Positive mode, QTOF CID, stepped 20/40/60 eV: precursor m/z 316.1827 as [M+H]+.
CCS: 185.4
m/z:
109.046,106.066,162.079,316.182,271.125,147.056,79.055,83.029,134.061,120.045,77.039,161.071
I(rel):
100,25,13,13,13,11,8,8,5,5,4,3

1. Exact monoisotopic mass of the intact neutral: 315.1747
2. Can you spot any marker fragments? 109.046 = fluorobenzyl; 77.039 = phenyl
3. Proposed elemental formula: C18H22FN3O
4. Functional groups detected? amide; tertiary amine; benzene ring; aryl fluoride
5. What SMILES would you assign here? CN(C)Cc1ccc(CNC(=O)c2[nH]ccc2C2CC2)cc1F
